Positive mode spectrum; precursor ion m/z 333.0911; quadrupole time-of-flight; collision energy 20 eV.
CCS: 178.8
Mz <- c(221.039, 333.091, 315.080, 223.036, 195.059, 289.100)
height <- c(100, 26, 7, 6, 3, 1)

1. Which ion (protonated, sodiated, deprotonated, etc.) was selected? [M+H]+
2. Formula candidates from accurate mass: C16H16N2O4S (+2.2 ppm), C11H17ClN6O2S (+4.8 ppm), C12H22ClFO5S (-6.7 ppm), C15H19F2O2PS (+8.1 ppm), C9H8F4N10 (-9.4 ppm); 88 CHNOPSFCl formulas within 10 ppm
3. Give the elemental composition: C16H16N2O4S
4. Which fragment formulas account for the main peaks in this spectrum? 315.080 C16H15N2O3S+; 221.039 C10H9N2O2S+; 195.059 C9H11N2OS+
5. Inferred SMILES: CCOc1ccc2nc(NC(=O)C3(C(=O)O)CC=CC3)sc2c1
